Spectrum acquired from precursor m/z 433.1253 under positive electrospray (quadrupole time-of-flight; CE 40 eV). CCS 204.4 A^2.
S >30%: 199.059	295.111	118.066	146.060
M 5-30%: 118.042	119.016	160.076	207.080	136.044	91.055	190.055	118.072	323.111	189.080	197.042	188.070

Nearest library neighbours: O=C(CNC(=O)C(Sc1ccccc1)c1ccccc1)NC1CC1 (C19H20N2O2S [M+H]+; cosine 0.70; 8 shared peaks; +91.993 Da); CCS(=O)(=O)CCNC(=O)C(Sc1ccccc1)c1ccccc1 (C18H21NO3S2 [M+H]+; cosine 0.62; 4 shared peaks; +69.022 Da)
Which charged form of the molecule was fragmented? [M+H]+
Candidate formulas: C21H24N2O4S2 (+0.6 ppm), C18H20ClF3N4O3 (+1.0 ppm), C16H28Cl2FN2O4P (+7.5 ppm), C16H30ClO7PS (+9.7 ppm); 274 CHNOPSFCl formulas within 10 ppm
Formula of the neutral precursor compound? C21H24N2O4S2
What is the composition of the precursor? C21H25N2O4S2+
Annotate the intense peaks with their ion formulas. 295.111 C14H19N2O3S+, 199.059 C13H11S+, 146.060 C9H8NO+, 118.066 C8H8N+, 118.042 C8H6O+
Structure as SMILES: O=C(CCNC(=O)C(Sc1ccccc1)c1ccccc1)NC1CCS(=O)(=O)C1
